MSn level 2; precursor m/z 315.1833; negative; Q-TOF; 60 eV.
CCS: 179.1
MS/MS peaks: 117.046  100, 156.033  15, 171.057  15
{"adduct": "[M-H]-", "formula": "C17H24N4O2", "fragments": "171.057 C10H7N2O-, 156.033 C9H4N2O-, 117.046 C7H5N2-", "rdbe": "8", "smiles": "CC(C(=O)Nc1ccccc1C#N)N(C)CC(=O)NC(C)(C)C", "name": "2-{[(tert-butylcarbamoyl)methyl](methyl)amino}-N-(2-cyanophenyl)propanamide"}
